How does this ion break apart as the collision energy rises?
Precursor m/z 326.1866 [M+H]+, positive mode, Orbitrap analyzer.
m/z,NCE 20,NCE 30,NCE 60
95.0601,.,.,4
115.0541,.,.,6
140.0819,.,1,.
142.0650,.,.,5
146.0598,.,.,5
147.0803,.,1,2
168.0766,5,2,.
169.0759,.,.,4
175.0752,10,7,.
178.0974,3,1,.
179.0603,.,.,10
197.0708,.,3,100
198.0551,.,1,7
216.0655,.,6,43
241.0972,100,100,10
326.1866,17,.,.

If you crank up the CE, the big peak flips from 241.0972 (C14H13N2O2+) to 197.0708 (C12H9N2O+).
{"fragments": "241.0972 C14H13N2O2+; 197.0708 C12H9N2O+", "formula": "C19H23N3O2", "smiles": "c1cc(-c2ccccc2)[nH]c(=O)c1C(=O)NCCN(CC)C1CC1"}
